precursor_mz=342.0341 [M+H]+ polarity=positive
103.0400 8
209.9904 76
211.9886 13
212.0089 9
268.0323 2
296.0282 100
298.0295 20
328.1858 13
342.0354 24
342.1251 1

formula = C14H16BrNO4
smiles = COC(C)(C(=O)O)C(=O)N1CCc2c(Br)cccc2C1
instrument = Bruker timsTOF Pro 2
collision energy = 20 eV
ccs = 164.8
